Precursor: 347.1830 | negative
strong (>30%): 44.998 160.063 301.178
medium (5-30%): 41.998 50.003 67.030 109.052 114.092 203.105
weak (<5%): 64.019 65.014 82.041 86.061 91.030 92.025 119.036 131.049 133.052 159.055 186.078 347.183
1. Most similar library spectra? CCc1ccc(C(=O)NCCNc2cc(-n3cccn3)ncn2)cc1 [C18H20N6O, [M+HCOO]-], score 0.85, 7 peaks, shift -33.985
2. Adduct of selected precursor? [M+HCOO]-
3. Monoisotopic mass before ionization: 302.1855
4. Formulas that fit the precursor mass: C10H22F4N6 (+2.0 ppm), C14H26N2O5 (+2.1 ppm), C15H22N6O (-2.4 ppm), C17H25F3O (-3.2 ppm), C7H24ClFN10 (-3.3 ppm); 8 CHNOPSFCl formulas within 5 ppm
5. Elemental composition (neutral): C15H22N6O
6. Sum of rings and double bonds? 8
7. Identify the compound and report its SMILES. CCC(CC)C(=O)NCCNc1ccc(-n2cccn2)nn1
8. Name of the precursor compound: 2-ethyl-N-(2-{[6-(1H-pyrazol-1-yl)-3-pyridazinyl]amino}ethyl)butanamide
9. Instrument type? Orbitrap ID-X, MSn scans merged into one pseudo-MS2
10. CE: NCE 15/20/40/60 merged
